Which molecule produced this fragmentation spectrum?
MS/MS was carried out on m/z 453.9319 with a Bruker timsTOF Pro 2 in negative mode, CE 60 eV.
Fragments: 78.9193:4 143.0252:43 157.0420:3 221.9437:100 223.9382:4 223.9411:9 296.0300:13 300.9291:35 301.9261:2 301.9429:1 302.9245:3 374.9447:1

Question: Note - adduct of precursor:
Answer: [M-H]-
Question: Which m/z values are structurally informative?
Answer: 78.9193 = bromide
Question: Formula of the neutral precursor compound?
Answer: C16H11BrFN3O3S2
Question: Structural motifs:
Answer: amide, benzene ring, aryl fluoride, aryl bromide
Question: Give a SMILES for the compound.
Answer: c1cc(F)ccc1-c1nsc(NC(=O)c2ccc(S(C)(=O)=O)c(Br)c2)n1
